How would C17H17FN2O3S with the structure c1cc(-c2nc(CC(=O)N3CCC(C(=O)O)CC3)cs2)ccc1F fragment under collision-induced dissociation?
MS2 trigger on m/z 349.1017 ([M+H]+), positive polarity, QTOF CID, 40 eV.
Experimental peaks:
strong (>30%): 192.0284 [C10H7FNS+] 112.0764 [C6H10NO+]
medium (5-30%): 130.0871 [C6H12NO2+] 84.0811 [C5H10N+] 70.9954 194.0255
weak (<5%): 220.0227 [C11H7FNOS+] 122.0410 349.1026 [C17H18FN2O3S+] 94.0656 [C6H8N+]
